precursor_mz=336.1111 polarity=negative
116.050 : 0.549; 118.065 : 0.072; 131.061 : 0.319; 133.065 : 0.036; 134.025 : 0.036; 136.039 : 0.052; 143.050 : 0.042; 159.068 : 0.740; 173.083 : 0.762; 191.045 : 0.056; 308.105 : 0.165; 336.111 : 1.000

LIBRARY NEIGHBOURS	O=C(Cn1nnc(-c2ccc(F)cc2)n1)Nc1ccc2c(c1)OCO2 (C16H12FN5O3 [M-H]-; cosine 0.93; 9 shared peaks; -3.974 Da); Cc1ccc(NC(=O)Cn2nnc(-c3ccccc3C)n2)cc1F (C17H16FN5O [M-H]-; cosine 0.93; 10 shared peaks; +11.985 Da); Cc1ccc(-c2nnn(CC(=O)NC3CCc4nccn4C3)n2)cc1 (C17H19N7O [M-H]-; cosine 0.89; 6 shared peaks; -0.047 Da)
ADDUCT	[M-H]-
FORMULA	C17H15N5O3
PRECURSOR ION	C17H14N5O3-
SMILES	Cc1ccccc1-c1nnn(CC(=O)Nc2ccc3c(c2)OCO3)n1
INSTRUMENT	Bruker timsTOF Pro 2
COLLISION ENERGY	20/40/60 eV combined
CCS	185.7
